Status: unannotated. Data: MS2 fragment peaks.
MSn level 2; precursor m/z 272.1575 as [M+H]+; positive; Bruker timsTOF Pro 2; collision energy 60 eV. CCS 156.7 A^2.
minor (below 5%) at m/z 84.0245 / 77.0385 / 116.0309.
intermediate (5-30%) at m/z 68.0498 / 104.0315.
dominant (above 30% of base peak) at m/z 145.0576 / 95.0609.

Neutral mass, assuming [M+H]+: 272.1575 - 1.0073 = 271.1502 Da.
Accurate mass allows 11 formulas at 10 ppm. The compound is C13H19F2N3O (+2.2 ppm, 5 rings plus double bonds).
Fragment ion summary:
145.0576 C6H7F2N2+, loss of C7H13NO
95.0609 C5H7N2+, loss of C8H13F2NO
68.0498 C4H6N+, loss of C9H14F2N2O
Thus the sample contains N-{[3-(difluoromethyl)-1-methyl-1H-pyrazol-4-yl]methyl}-2-oxabicyclo[4.2.0]octan-7-amine (C13H19F2N3O), drawn as C(F)(F)c1nn(C)cc1CNC1CC2OCCCC12.
